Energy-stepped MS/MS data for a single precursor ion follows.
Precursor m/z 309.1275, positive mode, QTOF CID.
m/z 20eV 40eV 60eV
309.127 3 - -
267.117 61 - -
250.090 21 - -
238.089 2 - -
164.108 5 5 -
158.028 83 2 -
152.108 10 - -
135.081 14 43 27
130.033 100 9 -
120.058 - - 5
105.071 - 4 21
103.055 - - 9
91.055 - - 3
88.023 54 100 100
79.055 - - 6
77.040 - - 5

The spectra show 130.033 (C5H8NOS+) as the strongest signal at low energy, with 88.023 (C3H6NS+) taking its place at high energy.
1. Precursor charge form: [M+H]+
2. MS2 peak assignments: 267.117 C13H19N2O2S+, 250.090 C13H16NO2S+, 158.028 C6H8NO2S+, 152.108 C9H14NO+, 135.081 C9H11O+, 130.033 C5H8NOS+, 105.071 C8H9+, 88.023 C3H6NS+
3. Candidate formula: C15H20N2O3S
4. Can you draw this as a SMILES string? COc1ccc(CCNC(=O)C2CSCN2C(C)=O)cc1
